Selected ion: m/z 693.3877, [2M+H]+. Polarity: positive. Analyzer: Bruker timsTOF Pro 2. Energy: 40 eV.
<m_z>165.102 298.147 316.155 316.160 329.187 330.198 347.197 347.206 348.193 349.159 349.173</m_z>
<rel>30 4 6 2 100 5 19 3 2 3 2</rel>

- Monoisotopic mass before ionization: 346.1893
- Neutral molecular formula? C19H26N2O4
- Give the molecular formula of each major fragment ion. 347.197 C19H27N2O4+, 329.187 C19H25N2O3+, 316.155 C18H22NO4+, 165.102 C9H13N2O+
- SMILES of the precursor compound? CNC(=O)c1ccc(C)c(NC(=O)CC2(CC(=O)O)CCCCC2)c1
- Common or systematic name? 2-[1-({[2-methyl-5-(methylcarbamoyl)phenyl]carbamoyl}methyl)cyclohexyl]acetic acid
